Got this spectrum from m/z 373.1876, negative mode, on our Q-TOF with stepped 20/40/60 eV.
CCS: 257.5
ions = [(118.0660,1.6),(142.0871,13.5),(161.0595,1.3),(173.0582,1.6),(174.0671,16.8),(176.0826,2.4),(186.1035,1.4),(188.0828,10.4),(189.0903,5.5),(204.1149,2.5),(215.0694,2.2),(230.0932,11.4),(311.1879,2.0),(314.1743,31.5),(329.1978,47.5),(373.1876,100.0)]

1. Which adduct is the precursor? [M-H]-
2. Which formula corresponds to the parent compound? C19H26N4O4
3. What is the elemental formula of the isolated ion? C19H25N4O4-
4. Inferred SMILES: Cc1nc2c(c(C)c1CCC(=O)N1CCCC(C(=O)O)C1C)c(=O)[nH]n2C
